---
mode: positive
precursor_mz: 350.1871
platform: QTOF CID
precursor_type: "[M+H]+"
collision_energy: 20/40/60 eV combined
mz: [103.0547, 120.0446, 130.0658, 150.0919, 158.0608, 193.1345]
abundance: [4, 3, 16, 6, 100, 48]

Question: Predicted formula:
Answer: C21H23N3O2
Question: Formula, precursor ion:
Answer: C21H24N3O2+
Question: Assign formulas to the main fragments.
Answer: 193.1345 C11H17N2O+, 158.0608 C10H8NO+, 130.0658 C9H8N+
Question: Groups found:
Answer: amide; methoxy; aniline nitrogen; benzene ring; indole; piperazine
Question: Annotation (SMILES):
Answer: COc1ccccc1N1CCN(C(=O)c2c(C)[nH]c3ccccc23)CC1
